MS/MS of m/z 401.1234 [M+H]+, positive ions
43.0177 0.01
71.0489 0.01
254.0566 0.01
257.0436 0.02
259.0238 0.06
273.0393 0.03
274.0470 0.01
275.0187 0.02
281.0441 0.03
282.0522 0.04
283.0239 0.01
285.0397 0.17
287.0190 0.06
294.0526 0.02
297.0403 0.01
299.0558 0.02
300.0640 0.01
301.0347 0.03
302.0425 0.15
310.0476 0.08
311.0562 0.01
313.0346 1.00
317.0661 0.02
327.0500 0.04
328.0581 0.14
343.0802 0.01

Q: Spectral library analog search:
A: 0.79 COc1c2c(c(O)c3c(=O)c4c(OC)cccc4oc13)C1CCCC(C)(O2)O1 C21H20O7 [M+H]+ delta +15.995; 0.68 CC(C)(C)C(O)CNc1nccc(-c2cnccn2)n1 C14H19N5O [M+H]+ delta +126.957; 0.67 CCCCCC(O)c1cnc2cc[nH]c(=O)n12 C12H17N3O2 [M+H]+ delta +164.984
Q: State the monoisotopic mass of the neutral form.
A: 400.1158
Q: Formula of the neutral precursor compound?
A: C21H20O8
Q: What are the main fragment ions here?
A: 328.0581 C17H12O7+, 327.0500 C17H11O7+, 313.0346 C16H9O7+, 310.0476 C17H10O6+, 302.0425 C15H10O7+, 287.0190 C14H7O7+, 285.0397 C15H9O6+, 259.0238 C13H7O6+
Q: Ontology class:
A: 1-benzopyrans
Q: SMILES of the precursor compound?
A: COc1c2c(c(O)c3c(=O)c4c(OC)c(O)ccc4oc13)C1CCCC(C)(O2)O1
Q: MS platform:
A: Orbitrap ID-X
Q: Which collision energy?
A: NCE 60%
